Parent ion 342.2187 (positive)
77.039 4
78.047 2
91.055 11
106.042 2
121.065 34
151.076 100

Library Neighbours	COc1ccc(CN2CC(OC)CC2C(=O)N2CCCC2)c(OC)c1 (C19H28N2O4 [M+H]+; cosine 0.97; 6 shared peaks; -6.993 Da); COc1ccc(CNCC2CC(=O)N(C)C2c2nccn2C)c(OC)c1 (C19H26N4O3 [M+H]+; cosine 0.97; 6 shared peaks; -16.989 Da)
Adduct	[M+H]+
Candidate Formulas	C20H27N3O2 (+3.2 ppm), C17H31N3O2S (-6.7 ppm), C25H27N (-8.6 ppm), C13H32FN5S2 (+9.1 ppm); 27 CHNOPSFCl formulas within 10 ppm
Formula	C20H27N3O2
Smiles	COc1ccc(CNC2CCN(Cc3ccncc3)CC2)c(OC)c1
Instrument	Bruker timsTOF Pro 2
Collision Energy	20/40/60 eV combined
Ccs	181.5
